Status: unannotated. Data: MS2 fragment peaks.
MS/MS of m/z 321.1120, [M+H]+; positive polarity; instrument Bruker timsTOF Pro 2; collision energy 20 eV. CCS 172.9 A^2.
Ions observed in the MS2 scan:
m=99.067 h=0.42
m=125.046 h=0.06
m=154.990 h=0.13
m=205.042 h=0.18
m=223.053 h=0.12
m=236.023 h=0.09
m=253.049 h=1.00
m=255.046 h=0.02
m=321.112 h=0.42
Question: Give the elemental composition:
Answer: C15H17ClN4O2
Question: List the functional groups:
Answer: amide, benzene ring, aryl chloride
Question: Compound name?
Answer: 5-chloro-2-(cyclopentyloxy)-N-(4-methyl-4H-1,2,4-triazol-3-yl)benzamide
Question: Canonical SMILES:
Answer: Cn1cnnc1NC(=O)c1cc(Cl)ccc1OC1CCCC1
